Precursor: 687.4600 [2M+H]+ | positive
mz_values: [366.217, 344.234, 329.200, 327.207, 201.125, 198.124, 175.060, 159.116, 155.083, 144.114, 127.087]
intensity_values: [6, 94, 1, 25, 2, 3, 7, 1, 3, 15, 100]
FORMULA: C20H29N3O2
SMILES: CC1(C)CCC(CC(=O)NC2CCN(C(N)=O)CC2)c2ccccc21
INSTRUMENT: Bruker timsTOF Pro 2
COLLISION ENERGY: 40 eV
CCS: 262.3
